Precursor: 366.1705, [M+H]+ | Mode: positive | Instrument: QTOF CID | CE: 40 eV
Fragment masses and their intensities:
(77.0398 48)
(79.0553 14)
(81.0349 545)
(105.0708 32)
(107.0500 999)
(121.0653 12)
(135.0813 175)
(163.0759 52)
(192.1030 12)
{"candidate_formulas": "C22H23NO4 (+1.4 ppm), C15H28FN3O2S2 (+6.9 ppm), C12H24ClF4N5O (+7.3 ppm); 63 CHNOPSFCl formulas within 10 ppm", "formula": "C22H23NO4", "fragments": "163.0759 C10H11O2+, 135.0813 C9H11O+, 107.0500 C7H7O+, 81.0349 C5H5O+, 77.0398 C6H5+", "diagnostic_ions": "107.0500 = hydroxybenzyl, 77.0398 = phenyl", "smiles": "C(c1ccco1)N(Cc1ccc(O)cc1)C(=O)COc1cc(C)ccc1C"}
